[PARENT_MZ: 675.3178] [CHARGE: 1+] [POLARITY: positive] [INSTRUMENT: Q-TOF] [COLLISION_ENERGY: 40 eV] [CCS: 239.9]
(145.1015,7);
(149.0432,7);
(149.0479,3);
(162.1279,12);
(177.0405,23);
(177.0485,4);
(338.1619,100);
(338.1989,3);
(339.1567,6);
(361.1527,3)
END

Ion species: [2M+H]+. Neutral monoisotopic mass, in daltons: 337.1539. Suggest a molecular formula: C18H19N5O2. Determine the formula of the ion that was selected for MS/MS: C36H39N10O4+. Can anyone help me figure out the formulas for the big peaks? 338.1619 C18H20N5O2+, 177.0405 C7H5N4O2+, 162.1279 C11H16N+. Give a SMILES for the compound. Cc1ccccc1C1CCCN1C(=O)Cn1ncn2nccc2c1=O. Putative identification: 5-{2-[2-(2-methylphenyl)pyrrolidin-1-yl]-2-oxoethyl}-4H,5H-pyrazolo[1,5-d][1,2,4]triazin-4-one.
